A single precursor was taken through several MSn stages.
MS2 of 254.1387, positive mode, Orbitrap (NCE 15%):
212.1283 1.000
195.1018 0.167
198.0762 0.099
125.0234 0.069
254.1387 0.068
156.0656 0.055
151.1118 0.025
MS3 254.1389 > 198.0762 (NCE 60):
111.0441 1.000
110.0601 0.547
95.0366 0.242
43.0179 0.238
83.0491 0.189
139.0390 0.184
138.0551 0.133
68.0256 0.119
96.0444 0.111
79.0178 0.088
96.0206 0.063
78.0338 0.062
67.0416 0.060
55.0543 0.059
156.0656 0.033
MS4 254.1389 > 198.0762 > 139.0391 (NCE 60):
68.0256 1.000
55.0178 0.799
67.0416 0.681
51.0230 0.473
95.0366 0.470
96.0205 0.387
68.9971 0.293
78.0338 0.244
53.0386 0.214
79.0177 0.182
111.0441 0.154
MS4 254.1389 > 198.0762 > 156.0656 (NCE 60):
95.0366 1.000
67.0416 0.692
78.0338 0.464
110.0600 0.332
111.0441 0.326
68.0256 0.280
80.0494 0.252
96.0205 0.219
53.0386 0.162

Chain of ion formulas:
C13H20NO4+ -(C4H8)-> C9H12NO4+ -(C2H5NO)-> C7H7O3+
C13H20NO4+ -(C4H8)-> C9H12NO4+ -(C2H2O)-> C7H10NO3+
adduct: [M+H]+
formula: C13H19NO4
class: Pyranones and derivatives
smiles: C(C)(=O)NC(c1cc(OC)cc(=O)o1)C(C)CC
name: Campyrone A
